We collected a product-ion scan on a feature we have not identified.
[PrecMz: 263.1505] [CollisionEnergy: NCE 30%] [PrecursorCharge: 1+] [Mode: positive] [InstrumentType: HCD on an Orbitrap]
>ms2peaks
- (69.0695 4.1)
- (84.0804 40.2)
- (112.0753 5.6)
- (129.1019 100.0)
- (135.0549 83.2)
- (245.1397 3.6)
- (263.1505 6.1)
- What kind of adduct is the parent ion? [M+H]+
- What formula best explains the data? C13H18N4O2
- Any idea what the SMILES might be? CCc1ncncc1C(=O)NC1CCCCNC1=O
